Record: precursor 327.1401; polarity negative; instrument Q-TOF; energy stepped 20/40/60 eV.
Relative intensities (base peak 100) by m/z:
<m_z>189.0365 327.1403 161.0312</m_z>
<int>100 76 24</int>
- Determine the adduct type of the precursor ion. [M-H]-
- State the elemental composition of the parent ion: C16H19N6S-
- Major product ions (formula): 189.0365 C9H7N3S-
- m/z 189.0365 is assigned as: C9H7N3S-
- Loss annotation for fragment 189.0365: C7H12N3
- Which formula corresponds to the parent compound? C16H20N6S
- What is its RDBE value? 10
- Which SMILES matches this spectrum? CCCn1c(C)nnc1CSc1nnc(-c2ccc(C)cc2)[nH]1
